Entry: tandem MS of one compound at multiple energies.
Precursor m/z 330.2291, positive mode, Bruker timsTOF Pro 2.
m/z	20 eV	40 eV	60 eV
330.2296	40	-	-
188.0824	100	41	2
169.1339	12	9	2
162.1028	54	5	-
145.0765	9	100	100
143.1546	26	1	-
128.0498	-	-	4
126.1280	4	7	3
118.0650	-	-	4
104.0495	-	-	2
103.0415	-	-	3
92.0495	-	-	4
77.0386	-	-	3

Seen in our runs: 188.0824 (C10H10N3O+) tops the low-energy scan, 145.0765 (C9H9N2+) tops the high-energy scan.
What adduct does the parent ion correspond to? [M+H]+. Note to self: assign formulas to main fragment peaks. 188.0824 C10H10N3O+; 169.1339 C9H17N2O+; 162.1028 C9H12N3+; 145.0765 C9H9N2+; 143.1546 C8H19N2+. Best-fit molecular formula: C18H27N5O. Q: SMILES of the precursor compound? CN1CCC(CCNC(=O)NCc2nc3ccccc3n2C)CC1.
